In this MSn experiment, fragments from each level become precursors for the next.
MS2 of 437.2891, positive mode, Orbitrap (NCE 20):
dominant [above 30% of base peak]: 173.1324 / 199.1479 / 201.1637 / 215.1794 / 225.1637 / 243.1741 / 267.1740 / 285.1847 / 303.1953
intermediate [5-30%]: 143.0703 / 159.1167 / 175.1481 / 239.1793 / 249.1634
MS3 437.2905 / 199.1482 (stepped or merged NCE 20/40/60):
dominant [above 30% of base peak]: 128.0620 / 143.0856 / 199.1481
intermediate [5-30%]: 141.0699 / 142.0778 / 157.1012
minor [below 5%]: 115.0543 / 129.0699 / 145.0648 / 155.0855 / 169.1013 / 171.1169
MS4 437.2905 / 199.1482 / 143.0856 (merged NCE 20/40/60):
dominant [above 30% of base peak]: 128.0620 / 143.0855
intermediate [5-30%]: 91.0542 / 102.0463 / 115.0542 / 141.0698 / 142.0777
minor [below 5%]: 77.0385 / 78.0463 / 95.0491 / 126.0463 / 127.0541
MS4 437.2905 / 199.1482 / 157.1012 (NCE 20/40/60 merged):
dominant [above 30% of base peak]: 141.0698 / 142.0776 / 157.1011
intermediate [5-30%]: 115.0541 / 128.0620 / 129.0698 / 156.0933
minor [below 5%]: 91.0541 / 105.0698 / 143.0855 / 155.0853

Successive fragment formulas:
C25H41O6+, minus C10H22O6 gives C15H19+, minus C4H8 gives C11H11+
C25H41O6+, minus C10H22O6 gives C15H19+, minus C3H6 gives C12H13+
What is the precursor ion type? [M+H]+
Assigned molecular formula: C25H40O6
Identity: Simvastatin acid
Deduced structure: CCC(C)(C)C(=O)OC1CC(C)C=C2C=CC(C)C(CCC(O)CC(O)CC(=O)O)C21
